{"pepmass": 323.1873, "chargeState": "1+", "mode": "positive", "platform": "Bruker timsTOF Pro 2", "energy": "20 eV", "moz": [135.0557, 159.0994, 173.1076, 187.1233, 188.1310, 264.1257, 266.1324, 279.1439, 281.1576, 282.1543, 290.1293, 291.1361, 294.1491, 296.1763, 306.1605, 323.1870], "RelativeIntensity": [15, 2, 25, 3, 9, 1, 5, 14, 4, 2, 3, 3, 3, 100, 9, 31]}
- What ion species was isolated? [M+H]+
- Molecular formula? C19H22N4O
- Compound: 4-cyclopropyl-1-(4-ethylpyrimidine-5-carbonyl)-5-methyl-1,2,3,4-tetrahydroquinoxaline
- Assigned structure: c12cccc(C)c1N(C1CC1)CCN2C(=O)c1cncnc1CC
